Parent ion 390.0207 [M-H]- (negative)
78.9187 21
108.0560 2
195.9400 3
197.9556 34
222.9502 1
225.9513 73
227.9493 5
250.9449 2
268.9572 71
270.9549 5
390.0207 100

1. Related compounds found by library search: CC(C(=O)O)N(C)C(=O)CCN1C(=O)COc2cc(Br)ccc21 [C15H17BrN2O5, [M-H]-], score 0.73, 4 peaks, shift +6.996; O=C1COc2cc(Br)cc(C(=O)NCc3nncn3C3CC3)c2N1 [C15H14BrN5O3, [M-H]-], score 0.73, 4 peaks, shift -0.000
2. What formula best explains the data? C15H14BrN5O3
3. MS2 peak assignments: 268.9572 C9H6BrN2O3-; 225.9513 C8H5BrNO2-; 197.9556 C7H5BrNO-
4. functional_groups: amide, lactam, benzene ring, aryl bromide
5. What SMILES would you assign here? O=C1COc2cc(Br)cc(C(=O)NCc3nc(C4CC4)n[nH]3)c2N1
6. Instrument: Bruker timsTOF Pro 2
7. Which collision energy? stepped 20/40/60 eV
8. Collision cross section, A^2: 184.2
